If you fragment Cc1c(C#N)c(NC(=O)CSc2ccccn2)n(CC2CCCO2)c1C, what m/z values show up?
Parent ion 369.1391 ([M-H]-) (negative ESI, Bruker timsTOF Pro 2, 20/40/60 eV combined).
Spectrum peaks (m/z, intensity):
Mass:
94.0297,110.0077,124.0228,133.0650,134.0728,150.0018,150.0251,160.0519,209.0833,210.0908,211.0985,218.1294,235.0907,275.0858,295.1568,369.1399
I:
2,48,3,6,74,5,3,14,4,5,36,7,20,3,46,100
ann:
-,C5H4NS-,C6H6NS-,-,C7H8N3-,C7H4NOS-,C7H6N2S-,C8H6N3O-,-,-,-,C12H16N3O-,C12H15N2OS-,C14H15N2O2S-,-,C19H21N4O2S-
Collision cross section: 189.7
